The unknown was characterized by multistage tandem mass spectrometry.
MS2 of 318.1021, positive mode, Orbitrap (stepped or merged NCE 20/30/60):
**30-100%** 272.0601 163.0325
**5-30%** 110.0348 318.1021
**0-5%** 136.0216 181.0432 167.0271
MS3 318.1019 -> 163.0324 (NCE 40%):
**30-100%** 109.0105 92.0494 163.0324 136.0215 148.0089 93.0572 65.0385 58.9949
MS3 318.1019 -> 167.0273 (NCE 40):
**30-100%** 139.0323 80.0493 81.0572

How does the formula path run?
C14H16N5O2S+ -(C6H9N3O2)-> C8H7N2S+
{"adduct": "[M+H]+", "formula": "C14H15N5O2S", "smiles": "CCOC(=O)c1cnn(-c2ncnc3sc(C)c(C)c23)c1N", "name": "ethyl 5-amino-1-(5,6-dimethylthieno[2,3-d]pyrimidin-4-yl)-1H-pyrazole-4-carboxylate"}
